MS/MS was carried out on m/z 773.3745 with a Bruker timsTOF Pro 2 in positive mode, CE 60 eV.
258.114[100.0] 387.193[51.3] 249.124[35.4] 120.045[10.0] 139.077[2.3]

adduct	[2M+H]+
formula	C21H26N2O5
precursor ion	C42H53N4O10+
fragments	387.193 C21H27N2O5+, 258.114 C15H16NO3+, 249.124 C13H17N2O3+, 120.045 C7H6NO+
groups	carboxylic acid; amide; benzene ring; piperidine
smiles	O=C(O)C1CCN(C(=O)c2ccc(NC(=O)C3CC34CCOCC4)cc2)CC1
